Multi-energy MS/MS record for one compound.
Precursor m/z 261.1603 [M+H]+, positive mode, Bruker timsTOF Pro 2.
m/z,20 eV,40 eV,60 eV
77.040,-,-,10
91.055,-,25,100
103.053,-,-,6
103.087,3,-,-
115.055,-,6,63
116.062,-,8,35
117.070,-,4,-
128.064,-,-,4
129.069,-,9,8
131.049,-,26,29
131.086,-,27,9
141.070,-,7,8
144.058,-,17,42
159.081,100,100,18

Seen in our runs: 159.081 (C11H11O+) tops the low-energy scan, 91.055 (C7H7+) tops the high-energy scan.
formula: C15H20N2O2
smiles: Cc1c(C(C)NC(=O)CN(C)C)oc2ccccc12
